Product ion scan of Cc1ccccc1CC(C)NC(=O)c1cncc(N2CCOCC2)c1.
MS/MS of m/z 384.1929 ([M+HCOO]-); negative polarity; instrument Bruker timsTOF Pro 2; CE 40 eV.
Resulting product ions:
105.070|100 = C8H9-; 232.109|53 = C12H14N3O2-; 163.088|36 = C9H11N2O-; 338.188|33 = C20H24N3O2-; 295.146|9 = C18H19N2O2-;
205.099|8 = C11H13N2O2-; 94.030|8; 206.092|2 = C10H12N3O2-
CCS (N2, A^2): 195.8
